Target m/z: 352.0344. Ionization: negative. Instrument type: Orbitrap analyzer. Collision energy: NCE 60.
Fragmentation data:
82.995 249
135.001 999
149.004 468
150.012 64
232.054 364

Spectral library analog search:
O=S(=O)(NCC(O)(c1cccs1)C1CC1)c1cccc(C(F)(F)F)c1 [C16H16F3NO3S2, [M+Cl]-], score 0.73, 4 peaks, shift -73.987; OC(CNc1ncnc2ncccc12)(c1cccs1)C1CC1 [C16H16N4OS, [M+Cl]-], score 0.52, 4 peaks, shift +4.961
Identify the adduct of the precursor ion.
[M+Cl]-
What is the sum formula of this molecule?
C15H15N3OS2
What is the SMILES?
OC(CNc1nc2cnccc2s1)(c1cccs1)C1CC1
Name:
1-cyclopropyl-2-({[1,3]thiazolo[4,5-c]pyridin-2-yl}amino)-1-(thiophen-2-yl)ethan-1-ol
